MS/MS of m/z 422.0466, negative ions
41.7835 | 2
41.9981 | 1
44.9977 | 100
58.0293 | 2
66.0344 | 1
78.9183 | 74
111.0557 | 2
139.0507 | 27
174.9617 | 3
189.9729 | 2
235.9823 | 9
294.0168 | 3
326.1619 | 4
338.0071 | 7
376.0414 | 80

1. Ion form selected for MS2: [M+HCOO]-
2. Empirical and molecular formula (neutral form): C15H16BrN5O2
3. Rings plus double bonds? 10
4. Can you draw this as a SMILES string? CN1CCC(NC(=O)Nc2cnn(-c3ccccc3Br)c2)C1=O
5. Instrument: Orbitrap ID-X
6. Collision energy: NCE 15/20/60 merged
